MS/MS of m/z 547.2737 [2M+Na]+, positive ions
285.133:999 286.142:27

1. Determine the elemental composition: C13H18N4O2
2. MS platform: Bruker timsTOF Pro 2
3. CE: stepped 20/40/60 eV
4. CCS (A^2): 240.3
